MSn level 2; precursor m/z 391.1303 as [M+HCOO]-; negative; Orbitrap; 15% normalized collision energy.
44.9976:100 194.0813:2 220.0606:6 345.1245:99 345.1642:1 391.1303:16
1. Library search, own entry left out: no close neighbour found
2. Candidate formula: C18H19FN2O4
3. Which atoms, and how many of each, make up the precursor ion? C19H20FN2O6-
4. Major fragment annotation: 345.1245 C18H18FN2O4-; 220.0606 C11H10NO4-; 44.9976 CHO2-
5. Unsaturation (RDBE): 10
6. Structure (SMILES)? c12ccc(C(C)(O)CNC(=O)NCc3ccc(F)cc3)cc1OCO2
